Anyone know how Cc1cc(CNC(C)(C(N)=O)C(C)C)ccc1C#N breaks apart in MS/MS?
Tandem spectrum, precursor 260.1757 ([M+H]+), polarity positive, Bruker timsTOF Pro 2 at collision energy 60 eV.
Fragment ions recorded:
strong (>30%): 77.0390 103.0546 130.0658
medium (5-30%): 102.0467 128.0504
weak (<5%): 101.0390 102.0350
Collision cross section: 169.0
